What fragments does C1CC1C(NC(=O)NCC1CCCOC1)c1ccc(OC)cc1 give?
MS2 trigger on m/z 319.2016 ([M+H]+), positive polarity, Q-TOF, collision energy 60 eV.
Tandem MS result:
>30% at m/z 146.0738	131.0502	121.0657	91.0550.
5-30% at m/z 161.0973	145.0657	130.0781	129.0707	128.0632	127.0554	117.0705	115.0553	107.0501	105.0707	103.0550	77.0394.
